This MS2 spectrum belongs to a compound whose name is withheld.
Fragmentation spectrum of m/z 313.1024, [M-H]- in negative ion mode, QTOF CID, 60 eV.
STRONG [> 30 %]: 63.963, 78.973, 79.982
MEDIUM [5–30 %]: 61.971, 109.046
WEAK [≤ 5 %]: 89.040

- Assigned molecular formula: C14H19FN2O3S
- Elucidated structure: Cc1ccc(F)c(C(=O)N2CCCC(CS(N)(=O)=O)C2)c1
- Chemical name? [1-(2-fluoro-5-methylbenzoyl)piperidin-3-yl]methanesulfonamide
